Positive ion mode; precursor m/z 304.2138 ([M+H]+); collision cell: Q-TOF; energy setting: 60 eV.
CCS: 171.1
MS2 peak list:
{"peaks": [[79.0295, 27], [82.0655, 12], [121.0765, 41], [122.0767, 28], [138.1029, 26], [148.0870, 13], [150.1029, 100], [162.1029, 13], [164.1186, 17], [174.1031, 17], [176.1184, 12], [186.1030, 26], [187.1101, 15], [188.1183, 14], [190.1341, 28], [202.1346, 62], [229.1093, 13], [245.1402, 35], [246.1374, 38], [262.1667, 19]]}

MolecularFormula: C16H25N5O. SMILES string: CC(C)c1nccc(N2CCC3C(C2)NC(=O)N3C(C)C)n1. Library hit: (3aR,7aS)-1-(propan-2-yl)-5-[2-(propan-2-yl)pyrimidin-4-yl]-octahydro-1H-imidazo[4,5-c]pyridin-2-one.
